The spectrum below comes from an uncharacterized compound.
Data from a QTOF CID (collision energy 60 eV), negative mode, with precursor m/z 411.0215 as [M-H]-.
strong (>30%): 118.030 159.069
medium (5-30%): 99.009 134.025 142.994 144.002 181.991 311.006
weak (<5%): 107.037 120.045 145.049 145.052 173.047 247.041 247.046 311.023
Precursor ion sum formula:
C17H13ClFN2O5S-
Assigned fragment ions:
311.006 C13H9ClFN2O2S-; 181.991 C7H4NO3S-; 144.002 C6H4ClFN-; 118.030 C7H4NO-; 99.009 C4H3O3-
Composition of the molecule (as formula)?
C17H14ClFN2O5S
Degrees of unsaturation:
11
Structure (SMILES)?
O=C(O)C1CC(=O)N(c2ccc(S(=O)(=O)Nc3cccc(Cl)c3F)cc2)C1
